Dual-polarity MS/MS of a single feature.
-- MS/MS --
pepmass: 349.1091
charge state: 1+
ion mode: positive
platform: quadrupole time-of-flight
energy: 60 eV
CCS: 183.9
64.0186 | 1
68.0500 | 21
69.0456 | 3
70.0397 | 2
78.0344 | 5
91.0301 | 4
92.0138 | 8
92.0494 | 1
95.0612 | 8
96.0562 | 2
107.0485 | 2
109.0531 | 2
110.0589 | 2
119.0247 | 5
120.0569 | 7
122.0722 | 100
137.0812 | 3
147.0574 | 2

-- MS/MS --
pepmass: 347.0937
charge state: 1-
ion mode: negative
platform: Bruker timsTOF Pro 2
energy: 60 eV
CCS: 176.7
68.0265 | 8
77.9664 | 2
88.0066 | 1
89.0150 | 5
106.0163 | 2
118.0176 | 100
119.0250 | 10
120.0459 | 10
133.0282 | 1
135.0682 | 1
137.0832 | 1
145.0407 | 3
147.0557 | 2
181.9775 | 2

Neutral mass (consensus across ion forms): 348.1018 from 349.1091 as [M+H]+; 348.1010 from 347.0937 as [M-H]-
FORMULA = C14H16N6O3S
FRAGMENTS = from the [M+H]+ precursor, 122.0722 C6H8N3+; 120.0569 C6H6N3+; 119.0247 C6H3N2O+; 95.0612 C5H7N2+; 68.0500 C4H6N+
SMILES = CCc1noc2ncc(S(=O)(=O)NC3CCCn4ncnc43)cc12
